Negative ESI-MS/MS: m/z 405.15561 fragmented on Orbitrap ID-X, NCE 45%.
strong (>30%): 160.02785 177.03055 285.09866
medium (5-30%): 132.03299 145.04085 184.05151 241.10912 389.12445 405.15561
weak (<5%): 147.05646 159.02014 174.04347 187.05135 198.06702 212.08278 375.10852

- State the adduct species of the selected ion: [M-H]-
- Base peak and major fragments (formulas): 389.12445 C21H17N4O4-, 285.09866 C14H13N4O3-, 160.02785 C8H4N2O2-
- Ion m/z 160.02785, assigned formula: C8H4N2O2-
- Best-fit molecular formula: C22H22N4O4
- Count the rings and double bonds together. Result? 14
- Functional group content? amide; ketone; methoxy; benzene ring; pyridine; piperazine
- Proposed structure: COc1ccnc2[nH]cc(C(=O)C(=O)N3CCN(C(=O)c4ccccc4)CC3C)c12
